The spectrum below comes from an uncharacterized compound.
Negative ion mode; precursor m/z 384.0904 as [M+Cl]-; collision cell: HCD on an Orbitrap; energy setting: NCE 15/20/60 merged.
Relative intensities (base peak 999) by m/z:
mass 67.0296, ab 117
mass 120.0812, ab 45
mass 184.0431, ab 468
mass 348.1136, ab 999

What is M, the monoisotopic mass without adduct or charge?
349.1209
Ion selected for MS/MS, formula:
C15H19ClN5O3S-
What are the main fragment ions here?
348.1136 C15H18N5O3S-
Formula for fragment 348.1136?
C15H18N5O3S-
Which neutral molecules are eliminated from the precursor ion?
ClH (hydrogen chloride) to 348.1136
Give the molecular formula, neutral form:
C15H19N5O3S
Rings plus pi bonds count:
9
Which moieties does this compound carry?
lactam; sulfonamide; benzene ring
Output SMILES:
c1c(C)ccc(S(=O)(=O)NCc2nnc3n2CCN(C)C3=O)c1C
